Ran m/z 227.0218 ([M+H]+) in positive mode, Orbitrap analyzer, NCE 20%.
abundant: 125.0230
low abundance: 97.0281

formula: C9H7ClN2O3
fragments: 125.0230 C6H5O3+
smiles: O=C(O)c1ccc(Cn2cc(Cl)cn2)o1
